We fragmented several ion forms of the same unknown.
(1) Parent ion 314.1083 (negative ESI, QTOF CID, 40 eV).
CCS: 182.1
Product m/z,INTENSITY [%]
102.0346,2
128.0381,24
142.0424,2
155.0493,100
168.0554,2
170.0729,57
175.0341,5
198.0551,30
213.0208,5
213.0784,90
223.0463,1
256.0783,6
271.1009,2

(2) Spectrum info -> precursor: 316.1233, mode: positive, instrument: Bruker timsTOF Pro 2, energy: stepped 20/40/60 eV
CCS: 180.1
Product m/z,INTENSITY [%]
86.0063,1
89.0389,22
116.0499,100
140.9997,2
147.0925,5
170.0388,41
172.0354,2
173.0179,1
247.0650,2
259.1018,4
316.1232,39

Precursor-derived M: 315.1156 from 314.1083 as [M-H]-, 315.1160 from 316.1233 as [M+H]+.
{"formula": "C15H17N5OS", "fragments": "from the [M-H]- precursor, 170.0729 C10H8N3-; 128.0381 C8H4N2-", "smiles": "C(c1ccc(C#N)cc1)N(C)C(=O)Nc1nc(CCC)ns1"}
